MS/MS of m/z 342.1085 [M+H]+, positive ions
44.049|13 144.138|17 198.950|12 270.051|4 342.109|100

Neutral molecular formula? C15H17F2N3O2S
Fragment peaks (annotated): 270.051 C11H10F2N3OS+, 44.049 C2H6N+
Tentative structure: CN(CC1(C)COC1)C(=O)Nc1cccc2nc(C(F)F)sc12
What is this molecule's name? 1-[2-(difluoromethyl)-1,3-benzothiazol-7-yl]-3-methyl-3-[(3-methyloxetan-3-yl)methyl]urea
Instrument: Orbitrap ID-X
Which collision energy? NCE 20
